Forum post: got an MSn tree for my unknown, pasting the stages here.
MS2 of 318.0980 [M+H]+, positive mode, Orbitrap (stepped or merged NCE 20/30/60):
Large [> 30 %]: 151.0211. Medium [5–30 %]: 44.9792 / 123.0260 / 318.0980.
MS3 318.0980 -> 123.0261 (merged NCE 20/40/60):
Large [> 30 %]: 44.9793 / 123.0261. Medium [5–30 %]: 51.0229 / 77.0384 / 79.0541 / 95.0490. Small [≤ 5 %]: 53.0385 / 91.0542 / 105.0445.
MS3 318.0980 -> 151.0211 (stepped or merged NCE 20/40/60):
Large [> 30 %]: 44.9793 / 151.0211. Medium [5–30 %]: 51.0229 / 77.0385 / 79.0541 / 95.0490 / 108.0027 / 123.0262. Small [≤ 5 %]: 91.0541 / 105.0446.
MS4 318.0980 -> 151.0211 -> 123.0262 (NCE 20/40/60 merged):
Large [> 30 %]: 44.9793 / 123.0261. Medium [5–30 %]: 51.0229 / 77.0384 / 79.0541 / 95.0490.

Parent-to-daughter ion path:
C17H20NOS2+ -(C10H13NOS)-> C7H7S+
C17H20NOS2+ -(C9H13NS)-> C8H7OS+ -(CO)-> C7H7S+
Suggest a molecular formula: C17H19NOS2
Top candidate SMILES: CSc1ccccc1C(=O)N1CCC(c2cccs2)CC1
